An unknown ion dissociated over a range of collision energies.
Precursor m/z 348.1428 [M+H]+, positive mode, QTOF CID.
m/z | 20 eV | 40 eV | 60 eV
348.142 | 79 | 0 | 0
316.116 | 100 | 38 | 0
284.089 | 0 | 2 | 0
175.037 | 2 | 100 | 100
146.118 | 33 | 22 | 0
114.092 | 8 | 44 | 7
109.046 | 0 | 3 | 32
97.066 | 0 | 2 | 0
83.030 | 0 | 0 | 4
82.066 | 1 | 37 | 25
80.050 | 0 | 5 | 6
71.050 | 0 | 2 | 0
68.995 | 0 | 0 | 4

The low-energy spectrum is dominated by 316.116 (C15H17F3NO3+), the high-energy spectrum by 175.037 (C8H6F3O+).
Question: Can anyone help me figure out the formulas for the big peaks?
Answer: 316.116 C15H17F3NO3+, 175.037 C8H6F3O+, 146.118 C7H16NO2+, 114.092 C6H12NO+, 82.066 C5H8N+
Question: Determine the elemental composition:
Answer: C16H20F3NO4
Question: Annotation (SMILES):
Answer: COCC1CC(OC)CN1C(=O)Cc1ccc(OC(F)(F)F)cc1
Question: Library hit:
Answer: 1-[(2S,4R)-4-methoxy-2-(methoxymethyl)pyrrolidin-1-yl]-2-[4-(trifluoromethoxy)phenyl]ethan-1-one
